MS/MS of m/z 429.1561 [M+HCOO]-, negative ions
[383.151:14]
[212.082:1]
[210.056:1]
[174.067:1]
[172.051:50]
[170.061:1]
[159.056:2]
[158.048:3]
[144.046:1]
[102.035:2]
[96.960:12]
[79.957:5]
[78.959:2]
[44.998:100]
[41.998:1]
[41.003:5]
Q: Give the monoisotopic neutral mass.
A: 384.1586
Q: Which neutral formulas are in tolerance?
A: C13H26F2N6OS2 (+0.4 ppm), C23H20N4O2 (-1.9 ppm), C16H26F2O8 (-4.4 ppm); 50 CHNOPSFCl formulas within 5 ppm
Q: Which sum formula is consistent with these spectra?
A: C23H20N4O2
Q: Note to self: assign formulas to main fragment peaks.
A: 383.151 C23H19N4O2-, 172.051 C9H6N3O-, 41.003 C2HO-
Q: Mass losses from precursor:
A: CH2O2 (formic acid from the adduct) to 383.151
Q: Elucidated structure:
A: O=C(NCCCn1nc(-c2ccncc2)ccc1=O)c1ccc2ccccc2c1
Q: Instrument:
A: Orbitrap ID-X, MSn scans merged into one pseudo-MS2
Q: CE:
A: NCE 15/20/40/60 merged
